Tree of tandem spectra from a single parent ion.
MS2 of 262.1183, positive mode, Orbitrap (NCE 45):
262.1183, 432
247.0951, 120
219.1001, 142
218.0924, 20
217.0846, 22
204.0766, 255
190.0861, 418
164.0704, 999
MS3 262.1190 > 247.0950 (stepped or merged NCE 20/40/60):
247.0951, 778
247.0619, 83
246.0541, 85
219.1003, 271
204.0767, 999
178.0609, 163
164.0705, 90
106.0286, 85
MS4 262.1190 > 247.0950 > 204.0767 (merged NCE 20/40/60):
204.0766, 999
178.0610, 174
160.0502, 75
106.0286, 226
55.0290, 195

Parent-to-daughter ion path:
C13H16N3O3+ -(CH3)-> C12H13N3O3+ -(C2H3O)-> C10H10N3O2+
1. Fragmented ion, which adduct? [M+H]+
2. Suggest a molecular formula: C13H15N3O3
3. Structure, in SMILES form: COc1cc(OC)cc(-c2nnc3n2CCOC3)c1
